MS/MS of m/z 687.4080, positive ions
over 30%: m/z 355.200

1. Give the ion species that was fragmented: [2M+Na]+
2. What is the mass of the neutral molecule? 332.2100
3. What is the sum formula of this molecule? C19H28N2O3
4. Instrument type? Bruker timsTOF Pro 2
5. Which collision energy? stepped 20/40/60 eV
6. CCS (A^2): 263.3
